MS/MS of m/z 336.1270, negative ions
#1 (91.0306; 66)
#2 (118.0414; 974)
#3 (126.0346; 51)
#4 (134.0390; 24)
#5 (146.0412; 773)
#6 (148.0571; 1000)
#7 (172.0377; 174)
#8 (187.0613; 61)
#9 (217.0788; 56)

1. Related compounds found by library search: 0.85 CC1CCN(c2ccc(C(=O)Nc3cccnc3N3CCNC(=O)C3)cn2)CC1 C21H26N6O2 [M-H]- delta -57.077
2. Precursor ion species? [M-H]-
3. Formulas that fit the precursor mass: C18H16FN5O (+1.2 ppm), C10H20FN7O3S (+3.1 ppm), C18H19N5S (-5.5 ppm); 50 CHNOPSFCl formulas within 10 ppm
4. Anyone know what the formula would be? C18H16FN5O
5. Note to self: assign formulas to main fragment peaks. 187.0613 C9H7N4O-; 172.0377 C8H4N4O-; 148.0571 C9H7FN-; 146.0412 C9H5FN-; 118.0414 C6H4N3-
6. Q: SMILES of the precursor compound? CC(NC(=O)Cc1c[nH]c2cc(F)ccc12)c1nnc2ccccn12
7. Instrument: Bruker timsTOF Pro 2
8. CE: 40 eV
9. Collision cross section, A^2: 172.2
